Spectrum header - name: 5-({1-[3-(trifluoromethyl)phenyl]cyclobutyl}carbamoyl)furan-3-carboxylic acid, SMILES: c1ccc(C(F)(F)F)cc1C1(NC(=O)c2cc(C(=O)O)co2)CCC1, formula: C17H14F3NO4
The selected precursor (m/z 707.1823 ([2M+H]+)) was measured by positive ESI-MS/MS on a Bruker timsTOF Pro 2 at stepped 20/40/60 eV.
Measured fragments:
- 139.002 = 8 = C6H3O4+
- 156.029 = 100 = C6H6NO4+
- 171.044 = 3
- 179.067 = 4 = C11H9F2+
- 199.073 = 62 = C11H10F3+
